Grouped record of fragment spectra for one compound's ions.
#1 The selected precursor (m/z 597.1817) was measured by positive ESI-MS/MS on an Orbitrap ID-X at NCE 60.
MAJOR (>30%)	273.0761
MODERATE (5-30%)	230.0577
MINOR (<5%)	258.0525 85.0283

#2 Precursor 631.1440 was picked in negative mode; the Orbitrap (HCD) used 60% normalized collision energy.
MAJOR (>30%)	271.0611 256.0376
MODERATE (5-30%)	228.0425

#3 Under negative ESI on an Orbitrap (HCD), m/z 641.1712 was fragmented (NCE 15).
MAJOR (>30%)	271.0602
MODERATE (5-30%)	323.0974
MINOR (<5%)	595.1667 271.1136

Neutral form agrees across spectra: 596.1744 from 597.1817 as [M+H]+; 596.1746 from 631.1440 as [M+Cl]-; 596.1730 from 641.1712 as [M+HCOO]-.
{"formula": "C27H32O15", "fragments": "from the [M+HCOO]- precursor, 323.0974 C12H19O10-, 271.0602 C15H11O5-", "class": "Organoheterocyclic compounds / Naphthopyrans", "smiles": "COc1cc(OC2OC(COC3OC(CO)C(O)C(O)C3O)C(O)C(O)C2O)c2c(c1)cc(O)c1c(=O)cc(C)oc12", "name": "Isorubrofusarin-6-O-|A-gentiobioside", "reported_from": "Senna tora, Senna obtusifolia"}
